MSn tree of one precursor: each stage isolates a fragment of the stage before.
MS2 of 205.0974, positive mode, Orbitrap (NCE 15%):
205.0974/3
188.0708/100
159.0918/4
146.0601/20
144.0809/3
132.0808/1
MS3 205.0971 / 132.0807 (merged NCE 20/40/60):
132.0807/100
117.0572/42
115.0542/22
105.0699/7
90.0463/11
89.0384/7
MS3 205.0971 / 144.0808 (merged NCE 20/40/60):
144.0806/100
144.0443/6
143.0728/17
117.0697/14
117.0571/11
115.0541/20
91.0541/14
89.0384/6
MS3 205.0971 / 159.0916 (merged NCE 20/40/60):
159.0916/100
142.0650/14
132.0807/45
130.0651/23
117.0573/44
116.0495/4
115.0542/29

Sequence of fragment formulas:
C11H13N2O2+, minus C2H3NO2 gives C9H10N+
C11H13N2O2+, minus CH3NO2 gives C10H10N+
C11H13N2O2+, minus CH2O2 gives C10H11N2+
- By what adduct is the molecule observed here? [M+H]+
- Formula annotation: C11H12N2O2
- Ontology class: Indolyl carboxylic acids and derivatives
- Give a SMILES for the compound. NC(Cc1c[nH]c2ccccc12)C(=O)O
- Assigned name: tryptophan
